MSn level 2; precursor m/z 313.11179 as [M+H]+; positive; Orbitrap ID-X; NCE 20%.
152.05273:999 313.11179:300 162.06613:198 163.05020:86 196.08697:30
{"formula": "C16H16N4OS", "precursor_ion": "C16H17N4OS+", "smiles": "Cc1csc(C2CCCN2C(=O)c2ccc3cc[nH]c3n2)n1"}
